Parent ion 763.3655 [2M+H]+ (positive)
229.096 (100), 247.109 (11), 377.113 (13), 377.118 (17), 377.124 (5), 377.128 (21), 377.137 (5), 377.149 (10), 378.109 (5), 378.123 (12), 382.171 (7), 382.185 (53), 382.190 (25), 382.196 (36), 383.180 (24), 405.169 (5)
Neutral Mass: 381.1801
Formula: C20H23N5O3
Smiles: C(=O)(c1nn(CC(C)C)c(=O)c2ccccc12)N1CCC(c2nc(C)no2)C1
Instrument: Bruker timsTOF Pro 2
Collision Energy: 20/40/60 eV combined
